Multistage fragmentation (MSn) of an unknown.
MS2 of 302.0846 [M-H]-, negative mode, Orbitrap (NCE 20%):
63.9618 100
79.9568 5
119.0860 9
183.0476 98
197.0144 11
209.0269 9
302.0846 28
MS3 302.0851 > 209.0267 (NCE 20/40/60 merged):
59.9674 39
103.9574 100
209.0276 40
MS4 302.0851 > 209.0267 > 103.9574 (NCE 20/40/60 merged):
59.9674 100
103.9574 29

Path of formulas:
C16H16NO3S- -(C6H7N)-> C10H9O3S- -(C8H9)-> C2O3S-
formula: C16H17NO3S
smiles: Cc1ccc(CS(=O)(=O)CC(=O)Nc2ccccc2)cc1
